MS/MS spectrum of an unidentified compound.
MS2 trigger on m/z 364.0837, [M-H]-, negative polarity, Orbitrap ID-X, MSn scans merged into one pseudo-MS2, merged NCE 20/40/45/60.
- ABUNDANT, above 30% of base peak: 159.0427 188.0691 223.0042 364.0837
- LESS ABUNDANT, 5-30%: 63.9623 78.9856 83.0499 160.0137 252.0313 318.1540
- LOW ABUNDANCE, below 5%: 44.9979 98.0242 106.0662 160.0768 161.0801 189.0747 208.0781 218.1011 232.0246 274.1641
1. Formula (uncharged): C15H18F3NO4S
2. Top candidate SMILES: CS(=O)(=O)c1cc(CNC(=O)C2(O)CCCC2)cc(C(F)(F)F)c1
